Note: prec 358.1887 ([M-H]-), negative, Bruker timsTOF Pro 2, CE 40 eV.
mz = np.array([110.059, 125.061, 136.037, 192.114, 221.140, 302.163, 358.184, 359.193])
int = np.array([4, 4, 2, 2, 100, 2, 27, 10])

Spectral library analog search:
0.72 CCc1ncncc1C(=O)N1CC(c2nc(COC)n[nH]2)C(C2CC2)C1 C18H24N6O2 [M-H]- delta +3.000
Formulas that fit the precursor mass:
C18H25N5O3 (+0.7 ppm), C11H31ClN7O2P (-1.6 ppm), C12H30ClN5O5 (+6.8 ppm), C16H24F3N5O (+7.5 ppm); 39 CHNOPSFCl formulas within 10 ppm
Which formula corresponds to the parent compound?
C18H25N5O3
Top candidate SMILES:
CCc1nc(C(=O)N2CC(c3nc(COC)n[nH]3)C(C3CC3)C2)c(C)o1
